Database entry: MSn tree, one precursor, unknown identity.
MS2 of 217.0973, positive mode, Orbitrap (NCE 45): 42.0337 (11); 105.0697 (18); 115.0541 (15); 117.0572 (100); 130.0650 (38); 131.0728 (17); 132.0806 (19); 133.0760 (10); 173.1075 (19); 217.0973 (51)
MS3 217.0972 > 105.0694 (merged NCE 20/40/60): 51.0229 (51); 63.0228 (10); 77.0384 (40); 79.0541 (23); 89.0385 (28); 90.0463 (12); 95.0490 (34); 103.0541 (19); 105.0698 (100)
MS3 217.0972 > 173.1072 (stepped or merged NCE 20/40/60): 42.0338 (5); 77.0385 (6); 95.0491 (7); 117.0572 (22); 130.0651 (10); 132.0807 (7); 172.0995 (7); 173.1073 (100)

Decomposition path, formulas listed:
C12H13N2O2+ -(CO2)-> C11H13N2+
Ion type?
[M+H]+
So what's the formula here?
C12H12N2O2
Structure, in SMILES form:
Cc1cc(C)n(-c2ccc(C(=O)O)cc2)n1
